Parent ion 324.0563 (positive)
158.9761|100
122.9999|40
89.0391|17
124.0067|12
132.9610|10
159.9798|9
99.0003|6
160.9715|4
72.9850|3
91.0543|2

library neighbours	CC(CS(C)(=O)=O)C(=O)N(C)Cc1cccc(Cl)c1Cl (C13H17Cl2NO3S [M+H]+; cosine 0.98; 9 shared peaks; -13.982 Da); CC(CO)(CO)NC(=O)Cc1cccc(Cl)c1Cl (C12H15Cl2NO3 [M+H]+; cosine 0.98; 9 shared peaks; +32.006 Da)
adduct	[M+H]+
formula	C16H15Cl2NO2
fragments	158.9761 C7H5Cl2+, 122.9999 C7H4Cl+, 89.0391 C7H5+
groups	amide; methoxy; benzene ring; aryl chloride
smiles	c1cc(Cl)cc(Cl)c1CNC(=O)c1cccc(COC)c1
instrument	Bruker timsTOF Pro 2
collision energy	60 eV
ccs	177.2
